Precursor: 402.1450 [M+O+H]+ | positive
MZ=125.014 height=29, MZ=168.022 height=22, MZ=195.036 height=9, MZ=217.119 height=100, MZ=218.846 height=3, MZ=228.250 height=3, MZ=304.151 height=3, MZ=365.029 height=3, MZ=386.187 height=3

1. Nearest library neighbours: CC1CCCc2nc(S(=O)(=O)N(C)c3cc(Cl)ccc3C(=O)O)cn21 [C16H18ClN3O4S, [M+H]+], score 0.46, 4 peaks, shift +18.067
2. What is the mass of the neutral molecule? 385.1418
3. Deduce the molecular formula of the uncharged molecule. C18H20ClN7O
4. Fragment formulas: 217.119 C10H13N6+, 168.022 C8H7ClNO+
5. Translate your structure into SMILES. Clc1ccc(C(=O)N2Cc3c[nH]nc3C(c3nnc(CC)[nH]3)C2)c(NC)c1
6. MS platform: Bruker timsTOF Pro 2
7. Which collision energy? 40 eV
8. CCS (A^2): 192.3
